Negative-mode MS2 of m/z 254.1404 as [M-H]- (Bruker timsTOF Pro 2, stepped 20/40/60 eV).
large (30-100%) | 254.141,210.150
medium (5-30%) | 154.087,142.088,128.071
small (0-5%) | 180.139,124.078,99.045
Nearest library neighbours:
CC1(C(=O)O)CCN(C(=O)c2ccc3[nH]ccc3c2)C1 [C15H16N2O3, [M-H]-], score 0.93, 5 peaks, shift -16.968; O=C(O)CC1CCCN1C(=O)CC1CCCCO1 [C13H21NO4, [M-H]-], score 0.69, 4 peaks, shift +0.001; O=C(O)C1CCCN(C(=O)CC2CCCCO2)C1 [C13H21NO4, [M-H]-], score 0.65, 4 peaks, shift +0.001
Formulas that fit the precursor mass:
C10H22FNO5 (-2.1 ppm), C13H21NO4 (+2.4 ppm), C11H23F2NOS (+3.3 ppm), C8H22ClN5O2 (+5.8 ppm), C13H22ClN3 (-10.0 ppm); 9 CHNOPSFCl formulas within 10 ppm
Identify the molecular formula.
C13H21NO4
PRECURSOR_FORMULA:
C13H20NO4-
Rings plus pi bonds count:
4
Predicted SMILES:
CC1CCC(C(=O)O)CN1C(=O)C1CCCOC1
